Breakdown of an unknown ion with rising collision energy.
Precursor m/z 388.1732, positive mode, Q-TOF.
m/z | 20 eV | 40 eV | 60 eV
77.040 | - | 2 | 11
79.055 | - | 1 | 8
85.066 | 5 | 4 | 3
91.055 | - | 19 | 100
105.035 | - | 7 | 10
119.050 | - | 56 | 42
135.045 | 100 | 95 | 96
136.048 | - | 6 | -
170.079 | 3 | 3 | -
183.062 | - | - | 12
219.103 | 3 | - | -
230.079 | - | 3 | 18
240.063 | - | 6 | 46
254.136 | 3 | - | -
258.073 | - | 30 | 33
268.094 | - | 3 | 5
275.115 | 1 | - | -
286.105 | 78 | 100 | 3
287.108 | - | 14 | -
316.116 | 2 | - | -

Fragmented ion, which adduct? [M+H]+
Which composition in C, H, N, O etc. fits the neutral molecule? C22H23F2NO3
SMILES: O=C(c1ccccc1COC1CCOCC1)N1CCCc2cc(F)c(F)cc21
Compound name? 6,7-difluoro-1-{2-[(oxan-4-yloxy)methyl]benzoyl}-1,2,3,4-tetrahydroquinoline
